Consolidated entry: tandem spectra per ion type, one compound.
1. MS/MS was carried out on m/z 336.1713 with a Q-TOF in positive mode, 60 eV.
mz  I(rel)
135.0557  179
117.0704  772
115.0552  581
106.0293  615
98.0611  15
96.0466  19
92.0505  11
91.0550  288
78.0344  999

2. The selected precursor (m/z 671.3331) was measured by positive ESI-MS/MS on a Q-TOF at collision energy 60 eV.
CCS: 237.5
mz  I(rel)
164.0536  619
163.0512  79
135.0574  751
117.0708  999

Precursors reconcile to 335.1640 from 336.1713 as [M+H]+, 335.1629 from 671.3331 as [2M+H]+.
1. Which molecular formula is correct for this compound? C20H21N3O2
2. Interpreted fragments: from the [M+H]+ precursor, 117.0704 C9H9+; 115.0552 C9H7+; 106.0293 C6H4NO+; 91.0550 C7H7+; 78.0344 C5H4N+
3. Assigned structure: O=C(NCC(=O)N(C1CC1)C1CCc2ccccc21)c1ccccn1
